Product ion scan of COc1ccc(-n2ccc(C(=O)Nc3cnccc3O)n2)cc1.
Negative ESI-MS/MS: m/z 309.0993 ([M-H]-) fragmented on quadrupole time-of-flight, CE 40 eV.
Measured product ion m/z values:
strong (>30%): 135.020 [C6H3N2O2-] 158.049 [C9H6N2O-]
medium (5-30%): 107.037
weak (<5%): 148.021
